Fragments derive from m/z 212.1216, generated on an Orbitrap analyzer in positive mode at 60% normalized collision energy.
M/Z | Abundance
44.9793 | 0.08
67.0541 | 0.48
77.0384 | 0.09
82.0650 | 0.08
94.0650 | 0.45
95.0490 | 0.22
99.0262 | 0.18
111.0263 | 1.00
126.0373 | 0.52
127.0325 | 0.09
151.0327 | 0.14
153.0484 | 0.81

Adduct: [M+H]+
Candidate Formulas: C10H17N3S (0.0 ppm), C9H19ClFNO (+1.9 ppm), C8H19FNO2P (+2.7 ppm)
Formula: C10H17N3S
Class: Organonitrogen compounds / Amines
Groups: secondary amine; thiazole
Smiles: CCCNC1CCc2nc(N)sc2C1
